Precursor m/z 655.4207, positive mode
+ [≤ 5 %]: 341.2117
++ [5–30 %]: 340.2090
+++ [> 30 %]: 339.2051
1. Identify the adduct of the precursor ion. [2M+Na]+
2. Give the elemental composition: C19H28N2O2
3. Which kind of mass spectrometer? Bruker timsTOF Pro 2
4. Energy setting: 60 eV
5. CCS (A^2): 273.8
